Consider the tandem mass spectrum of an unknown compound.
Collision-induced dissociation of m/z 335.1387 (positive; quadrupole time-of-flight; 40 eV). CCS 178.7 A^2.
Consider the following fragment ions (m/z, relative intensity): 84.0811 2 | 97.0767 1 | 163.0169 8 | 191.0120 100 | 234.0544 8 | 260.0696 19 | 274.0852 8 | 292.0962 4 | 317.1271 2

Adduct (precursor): [M+H]+. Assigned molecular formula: C15H18F4N2O2. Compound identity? 1-{4-[4-fluoro-3-(trifluoromethyl)benzoyl]piperazin-1-yl}propan-2-ol. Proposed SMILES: CC(O)CN1CCN(C(=O)c2ccc(F)c(C(F)(F)F)c2)CC1.
